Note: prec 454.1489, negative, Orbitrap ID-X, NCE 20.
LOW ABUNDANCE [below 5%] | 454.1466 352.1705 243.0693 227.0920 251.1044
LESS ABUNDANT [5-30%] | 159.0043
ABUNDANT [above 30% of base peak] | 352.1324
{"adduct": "[M-H]-", "candidate_formulas": "C21H25N7OS2 (-0.1 ppm), C17H27F6NO4S (-0.7 ppm), C19H29Cl2F2N3O3 (+1.7 ppm), C25H23F2NO5 (+3.8 ppm), C27H28Cl2FN (-4.6 ppm); 117 CHNOPSFCl formulas within 5 ppm", "formula": "C21H25N7OS2", "groups": "amide, thioether, benzene ring, indole", "smiles": "CCCc1nnc(NC(=O)C(CC)Sc2nnc3c4ccccc4n(CCC)c3n2)s1"}
